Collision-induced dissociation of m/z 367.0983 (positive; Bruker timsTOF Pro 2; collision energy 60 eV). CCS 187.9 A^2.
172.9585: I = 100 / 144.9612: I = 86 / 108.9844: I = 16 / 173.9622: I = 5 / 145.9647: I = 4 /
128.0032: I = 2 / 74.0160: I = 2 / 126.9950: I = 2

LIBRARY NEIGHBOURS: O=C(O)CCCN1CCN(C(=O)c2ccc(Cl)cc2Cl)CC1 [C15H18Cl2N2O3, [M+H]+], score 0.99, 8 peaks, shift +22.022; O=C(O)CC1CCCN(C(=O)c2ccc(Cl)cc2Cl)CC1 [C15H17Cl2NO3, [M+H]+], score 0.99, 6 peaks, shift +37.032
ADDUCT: [M+H]+
NEUTRAL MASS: 366.0902
FORMULA: C18H20Cl2N2O2
FRAGMENTS: 144.9612 C6H3Cl2+; 108.9844 C6H2Cl+
SMILES: C(CNC(=O)c1cc(Cl)ccc1Cl)(c1cccc(OC)c1)N(C)C
